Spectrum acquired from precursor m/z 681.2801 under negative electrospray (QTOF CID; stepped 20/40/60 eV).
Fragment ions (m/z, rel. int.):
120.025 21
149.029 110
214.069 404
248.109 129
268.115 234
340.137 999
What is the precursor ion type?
[2M-H]-
Predicted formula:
C17H21F2NO4
Elemental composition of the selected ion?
C34H41F4N2O8-
What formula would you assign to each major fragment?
268.115 C14H16F2NO2-; 248.109 C14H15FNO2-; 214.069 C10H10F2NO2-
Compound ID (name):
3-{N-[(2,3-difluorophenyl)methyl]-2-(oxan-4-yl)acetamido}propanoic acid
Q: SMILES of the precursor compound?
O=C(O)CCN(Cc1cccc(F)c1F)C(=O)CC1CCOCC1
